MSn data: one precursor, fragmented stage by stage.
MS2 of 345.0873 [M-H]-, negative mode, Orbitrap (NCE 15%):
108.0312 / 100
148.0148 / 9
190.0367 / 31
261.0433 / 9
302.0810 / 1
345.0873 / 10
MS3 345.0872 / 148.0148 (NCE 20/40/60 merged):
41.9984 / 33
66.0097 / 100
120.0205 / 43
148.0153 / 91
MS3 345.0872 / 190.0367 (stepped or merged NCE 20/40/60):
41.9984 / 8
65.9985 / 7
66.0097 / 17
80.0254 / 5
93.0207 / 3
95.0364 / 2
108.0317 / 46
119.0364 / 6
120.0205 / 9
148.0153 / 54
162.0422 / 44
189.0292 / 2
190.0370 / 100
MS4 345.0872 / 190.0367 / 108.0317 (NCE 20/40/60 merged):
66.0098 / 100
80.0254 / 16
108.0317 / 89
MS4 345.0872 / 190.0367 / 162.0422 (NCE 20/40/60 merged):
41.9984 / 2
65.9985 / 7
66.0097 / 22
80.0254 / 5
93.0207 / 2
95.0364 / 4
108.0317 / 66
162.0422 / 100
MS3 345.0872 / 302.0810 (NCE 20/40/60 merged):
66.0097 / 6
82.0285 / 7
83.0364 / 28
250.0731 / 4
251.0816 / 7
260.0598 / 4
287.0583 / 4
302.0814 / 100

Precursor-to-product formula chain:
C15H14ClN6O2-, minus C8H10ClN gives C7H4N5O2-, minus C4H2O2 gives C3H2N5-
C15H14ClN6O2-, minus C8H10ClN gives C7H4N5O2-, minus CO gives C6H4N5O-
C15H14ClN6O2-, minus CHNO gives C14H13ClN5O-
{"formula": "C15H15ClN6O2", "smiles": "CN(Cc1ccc(Cl)cc1)C(=O)CCc1nc(-c2ncn[nH]2)no1"}
